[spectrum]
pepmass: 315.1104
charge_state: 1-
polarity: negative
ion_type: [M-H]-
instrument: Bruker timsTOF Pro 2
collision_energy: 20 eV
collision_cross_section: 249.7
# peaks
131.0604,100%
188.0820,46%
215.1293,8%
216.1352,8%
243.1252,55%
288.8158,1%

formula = C15H16N4O4
smiles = Cn1nc(C(=O)N2CCN(C(=O)C(=O)O)CC2)c2ccccc21
